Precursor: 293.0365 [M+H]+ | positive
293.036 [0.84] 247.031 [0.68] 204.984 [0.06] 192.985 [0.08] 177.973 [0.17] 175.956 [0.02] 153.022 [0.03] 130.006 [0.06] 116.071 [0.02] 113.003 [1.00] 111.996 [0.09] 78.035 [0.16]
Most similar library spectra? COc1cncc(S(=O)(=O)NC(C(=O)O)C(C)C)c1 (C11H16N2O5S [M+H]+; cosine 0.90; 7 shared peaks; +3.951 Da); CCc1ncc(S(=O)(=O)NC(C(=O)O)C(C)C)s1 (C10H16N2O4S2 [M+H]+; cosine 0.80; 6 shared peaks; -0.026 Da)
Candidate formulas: C10H13ClN2O4S (+2.6 ppm), C13H9ClF4O (+4.9 ppm), C11H5F5N2O2 (+7.2 ppm), C9H10F2N4OS2 (+9.6 ppm), C11H3F3N6O (-9.7 ppm); 70 CHNOPSFCl formulas within 10 ppm
Formula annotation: C10H13ClN2O4S
Exercise: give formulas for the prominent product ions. 247.031 C9H12ClN2O2S+, 204.984 C6H6ClN2O2S+, 192.985 C5H6ClN2O2S+, 177.973 C5H5ClNO2S+, 111.996 C5H3ClN+, 78.035 C5H4N+
Predicted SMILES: C(C)CC(NS(=O)(=O)c1cncc(Cl)c1)C(=O)O
Substance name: 2-(5-chloropyridine-3-sulfonamido)pentanoic acid
Instrument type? Bruker timsTOF Pro 2
Which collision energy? stepped 20/40/60 eV
